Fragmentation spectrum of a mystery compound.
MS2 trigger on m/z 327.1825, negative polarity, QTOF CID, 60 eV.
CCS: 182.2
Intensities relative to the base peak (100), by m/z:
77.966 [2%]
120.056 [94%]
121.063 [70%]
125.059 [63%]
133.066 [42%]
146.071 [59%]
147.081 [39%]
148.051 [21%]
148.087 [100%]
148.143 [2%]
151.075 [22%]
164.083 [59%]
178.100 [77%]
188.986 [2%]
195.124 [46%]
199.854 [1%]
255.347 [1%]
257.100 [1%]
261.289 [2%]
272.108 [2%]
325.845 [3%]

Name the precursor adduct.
[M-H]-
Mass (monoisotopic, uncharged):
328.1899
Q: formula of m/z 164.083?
C8H10N3O-
Candidate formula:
C18H24N4O2
Structure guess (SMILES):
COCc1n[nH]c(C2CCCCN2C(=O)c2cc(C)ccc2C)n1
Proper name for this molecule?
1-(2,5-dimethylbenzoyl)-2-[3-(methoxymethyl)-1H-1,2,4-triazol-5-yl]piperidine
